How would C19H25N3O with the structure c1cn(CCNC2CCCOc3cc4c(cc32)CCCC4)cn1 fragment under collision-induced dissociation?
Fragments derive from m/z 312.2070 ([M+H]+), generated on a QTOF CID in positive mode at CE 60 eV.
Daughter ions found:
{159.081, 1.00};{131.086, 0.61};{145.102, 0.47};{91.054, 0.31};{144.057, 0.21};{117.070, 0.19};{201.127, 0.19};{141.071, 0.19};{145.065, 0.19};{131.049, 0.15};{129.070, 0.15};{161.096, 0.14};{116.062, 0.13};{173.096, 0.13};{115.054, 0.12};{105.070, 0.11};{155.086, 0.10};{158.072, 0.09};{130.078, 0.09};{173.133, 0.08}
Collision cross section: 176.8
